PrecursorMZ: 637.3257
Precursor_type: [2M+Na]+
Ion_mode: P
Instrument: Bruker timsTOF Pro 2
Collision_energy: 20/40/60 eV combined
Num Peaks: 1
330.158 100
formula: C19H21N3O
fragments: 330.158 C19H21N3NaO+
